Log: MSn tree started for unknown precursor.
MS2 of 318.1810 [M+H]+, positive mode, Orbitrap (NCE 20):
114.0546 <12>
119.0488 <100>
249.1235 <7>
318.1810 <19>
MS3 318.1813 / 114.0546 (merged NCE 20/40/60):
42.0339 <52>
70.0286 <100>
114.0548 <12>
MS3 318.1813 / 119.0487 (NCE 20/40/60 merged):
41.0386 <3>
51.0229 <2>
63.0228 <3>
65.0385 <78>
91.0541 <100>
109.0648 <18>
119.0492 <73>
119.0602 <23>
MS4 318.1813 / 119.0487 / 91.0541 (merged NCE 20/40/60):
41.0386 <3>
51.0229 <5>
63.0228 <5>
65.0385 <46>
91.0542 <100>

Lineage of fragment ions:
C17H24N3O3+, minus C12H16N2O gives C5H8NO2+
C17H24N3O3+, minus C9H17N3O2 gives C8H7O+, minus CO gives C7H7+
Elemental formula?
C17H23N3O3
Which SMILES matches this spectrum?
Cc1ccc(C(=O)N2CCN(C(=O)N3CCOCC3)CC2)cc1
